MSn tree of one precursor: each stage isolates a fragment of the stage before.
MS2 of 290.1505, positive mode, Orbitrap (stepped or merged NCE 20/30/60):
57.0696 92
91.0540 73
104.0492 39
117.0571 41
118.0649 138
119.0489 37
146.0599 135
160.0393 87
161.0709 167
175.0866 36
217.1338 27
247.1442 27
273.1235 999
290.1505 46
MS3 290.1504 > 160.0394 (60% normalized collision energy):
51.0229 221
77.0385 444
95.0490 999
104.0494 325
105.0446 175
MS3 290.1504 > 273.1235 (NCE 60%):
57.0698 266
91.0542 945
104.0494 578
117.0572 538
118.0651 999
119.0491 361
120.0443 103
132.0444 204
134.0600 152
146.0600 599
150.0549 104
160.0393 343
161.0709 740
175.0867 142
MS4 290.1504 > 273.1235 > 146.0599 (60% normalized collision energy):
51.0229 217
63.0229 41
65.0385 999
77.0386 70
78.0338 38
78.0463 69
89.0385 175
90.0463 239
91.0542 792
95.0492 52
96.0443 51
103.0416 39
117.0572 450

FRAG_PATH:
C15H20N3O3+ -(C6H14N2O)-> C9H6NO2+
C15H20N3O3+ -(H3N)-> C15H17N2O3+ -(C6H9NO2)-> C9H8NO+
1. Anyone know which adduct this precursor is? [M+H]+
2. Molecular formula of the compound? C15H19N3O3
3. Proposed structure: Cc1ccc(C(N)=O)cc1N1C(=O)CN(CC(C)C)C1=O
